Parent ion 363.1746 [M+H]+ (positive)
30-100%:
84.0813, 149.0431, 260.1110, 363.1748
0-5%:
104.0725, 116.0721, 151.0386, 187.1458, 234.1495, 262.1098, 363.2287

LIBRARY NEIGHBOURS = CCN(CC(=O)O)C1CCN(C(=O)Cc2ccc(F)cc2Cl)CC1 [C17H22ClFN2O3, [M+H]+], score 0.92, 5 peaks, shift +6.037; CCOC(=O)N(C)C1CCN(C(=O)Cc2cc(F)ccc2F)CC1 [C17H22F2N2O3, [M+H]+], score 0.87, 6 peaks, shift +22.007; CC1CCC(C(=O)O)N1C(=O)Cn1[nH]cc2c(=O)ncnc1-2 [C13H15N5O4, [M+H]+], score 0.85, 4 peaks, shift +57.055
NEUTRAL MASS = 362.1664
CANDIDATE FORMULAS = C17H31O4PS (-2.1 ppm), C24H23FO2 (-2.4 ppm), C19H26N2O3S (+2.5 ppm), C9H24F2N8O3S (+3.6 ppm); 73 CHNOPSFCl formulas within 10 ppm
FORMULA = C19H26N2O3S
FRAGMENTS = 260.1110 C15H18NOS+; 187.1458 C9H19N2O2+; 149.0431 C9H9S+; 116.0721 C5H10NO2+; 84.0813 C5H10N+
DIAGNOSTIC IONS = 84.0813 = tetrahydropyridinium (piperidine type)
SMILES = CCN(CC(=O)O)C1CCN(C(=O)C2SCCc3ccccc32)CC1
NAME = 2-{[1-(3,4-dihydro-1H-2-benzothiopyran-1-carbonyl)piperidin-4-yl](ethyl)amino}acetic acid
INSTRUMENT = Bruker timsTOF Pro 2
COLLISION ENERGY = 20 eV
CCS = 187.4
